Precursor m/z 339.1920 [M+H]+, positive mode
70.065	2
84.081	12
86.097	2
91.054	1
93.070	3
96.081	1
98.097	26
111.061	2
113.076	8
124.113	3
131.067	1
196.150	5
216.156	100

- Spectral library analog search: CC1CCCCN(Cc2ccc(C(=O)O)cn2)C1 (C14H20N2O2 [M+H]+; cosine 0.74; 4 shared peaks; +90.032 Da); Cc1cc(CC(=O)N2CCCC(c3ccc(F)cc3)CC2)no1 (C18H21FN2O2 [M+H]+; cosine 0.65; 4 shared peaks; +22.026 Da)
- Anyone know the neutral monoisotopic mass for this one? 338.1840
- Chemical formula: C15H28F2N2O2S
- Formula, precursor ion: C15H29F2N2O2S+
- Major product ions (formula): 216.156 C12H20F2N+, 196.150 C12H19FN+, 124.113 C8H14N+, 113.076 C7H10F+, 98.097 C6H12N+, 84.081 C5H10N+
- Key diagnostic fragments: 84.081 = tetrahydropyridinium (piperidine type)
- Annotation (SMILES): CCS(=O)(=O)N(C)C1CCN(CC2CCC(F)(F)CC2)CC1
- Instrument: Bruker timsTOF Pro 2
- Energy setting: 40 eV
- CCS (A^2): 176.0
